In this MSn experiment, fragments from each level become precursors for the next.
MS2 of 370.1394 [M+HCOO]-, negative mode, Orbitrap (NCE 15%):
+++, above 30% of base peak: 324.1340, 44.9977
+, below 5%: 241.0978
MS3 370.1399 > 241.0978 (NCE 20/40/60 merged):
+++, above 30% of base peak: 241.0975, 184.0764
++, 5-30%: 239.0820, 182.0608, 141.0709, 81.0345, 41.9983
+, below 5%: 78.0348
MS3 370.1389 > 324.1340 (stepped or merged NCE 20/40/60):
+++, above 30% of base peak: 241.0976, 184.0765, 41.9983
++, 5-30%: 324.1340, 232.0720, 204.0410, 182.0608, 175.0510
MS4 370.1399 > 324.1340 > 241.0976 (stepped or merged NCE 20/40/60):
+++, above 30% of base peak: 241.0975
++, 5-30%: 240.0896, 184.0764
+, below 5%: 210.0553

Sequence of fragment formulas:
C19H20N3O5- -(C5H7NO3)-> C14H13N2O2-
C19H20N3O5- -(CH2O2)-> C18H18N3O3- -(C4H5NO)-> C14H13N2O2-
Q: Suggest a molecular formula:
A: C18H19N3O3
Q: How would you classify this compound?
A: Pyridinecarboxylic acids and derivatives
Q: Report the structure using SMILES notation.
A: CNC(=O)c1cc(C(=O)NC2CC2)cn(Cc2ccccc2)c1=O
